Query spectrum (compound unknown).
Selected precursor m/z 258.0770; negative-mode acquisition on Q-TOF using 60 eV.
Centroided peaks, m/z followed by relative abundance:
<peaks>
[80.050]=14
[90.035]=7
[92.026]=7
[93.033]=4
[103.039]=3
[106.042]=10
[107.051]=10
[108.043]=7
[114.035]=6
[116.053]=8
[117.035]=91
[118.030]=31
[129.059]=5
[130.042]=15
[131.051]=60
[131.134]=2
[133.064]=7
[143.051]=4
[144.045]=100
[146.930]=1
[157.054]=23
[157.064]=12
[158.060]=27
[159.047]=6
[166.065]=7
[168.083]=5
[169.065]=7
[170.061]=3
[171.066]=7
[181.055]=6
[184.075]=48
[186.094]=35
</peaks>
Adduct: [M-H]-
Formula: C14H13NO4
Smiles: O=C(O)C1CCCN1C(=O)c1coc2ccccc12
